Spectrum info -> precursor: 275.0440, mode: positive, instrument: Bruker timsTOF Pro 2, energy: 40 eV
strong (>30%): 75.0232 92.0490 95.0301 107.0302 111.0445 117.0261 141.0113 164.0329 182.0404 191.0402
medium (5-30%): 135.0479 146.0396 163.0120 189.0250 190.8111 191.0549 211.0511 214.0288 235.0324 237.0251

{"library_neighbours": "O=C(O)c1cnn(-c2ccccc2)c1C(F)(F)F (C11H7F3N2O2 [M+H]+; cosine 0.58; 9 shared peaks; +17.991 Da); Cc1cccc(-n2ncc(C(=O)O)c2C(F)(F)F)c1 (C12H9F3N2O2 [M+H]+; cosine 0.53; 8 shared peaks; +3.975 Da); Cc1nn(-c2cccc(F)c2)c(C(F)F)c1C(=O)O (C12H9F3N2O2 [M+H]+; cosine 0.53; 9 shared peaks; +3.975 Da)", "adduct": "[M+H]+", "formula": "C11H6F4N2O2", "precursor_ion": "C11H7F4N2O2+", "smiles": "O=C(O)c1cnn(-c2cccc(F)c2)c1C(F)(F)F", "name": "1-(3-fluorophenyl)-5-(trifluoromethyl)-1H-pyrazole-4-carboxylic acid"}
